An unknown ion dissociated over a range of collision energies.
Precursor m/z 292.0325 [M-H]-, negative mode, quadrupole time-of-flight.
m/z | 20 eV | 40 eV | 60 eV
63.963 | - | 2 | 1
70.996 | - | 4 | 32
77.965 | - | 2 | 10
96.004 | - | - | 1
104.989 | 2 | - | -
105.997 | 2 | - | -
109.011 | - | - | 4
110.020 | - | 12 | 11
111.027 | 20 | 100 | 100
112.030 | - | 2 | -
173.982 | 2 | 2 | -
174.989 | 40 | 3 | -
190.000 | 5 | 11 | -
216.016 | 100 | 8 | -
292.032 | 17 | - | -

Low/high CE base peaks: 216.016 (C8H10NO2S2-) / 111.027 (C6H7S-).
Formula	C10H15NO5S2
Smiles	COCC(NS(=O)(=O)c1sc(C)cc1C)C(=O)O
